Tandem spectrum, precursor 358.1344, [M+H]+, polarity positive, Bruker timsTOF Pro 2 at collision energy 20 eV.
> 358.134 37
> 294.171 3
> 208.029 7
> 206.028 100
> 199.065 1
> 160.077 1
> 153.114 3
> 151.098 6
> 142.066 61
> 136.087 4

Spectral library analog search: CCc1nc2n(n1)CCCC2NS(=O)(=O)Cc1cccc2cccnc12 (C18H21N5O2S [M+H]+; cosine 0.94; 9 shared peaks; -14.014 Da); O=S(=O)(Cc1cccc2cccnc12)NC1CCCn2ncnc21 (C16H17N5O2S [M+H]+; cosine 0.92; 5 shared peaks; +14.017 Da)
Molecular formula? C17H19N5O2S
Formula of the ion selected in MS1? C17H20N5O2S+
Which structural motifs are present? sulfonamide; benzene ring; pyridine
2D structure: Cc1nc2n(n1)CCCC2NS(=O)(=O)Cc1cccc2cccnc12
Compound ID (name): N-{2-methyl-5H,6H,7H,8H-[1,2,4]triazolo[1,5-a]pyridin-8-yl}-1-(quinolin-8-yl)methanesulfonamide
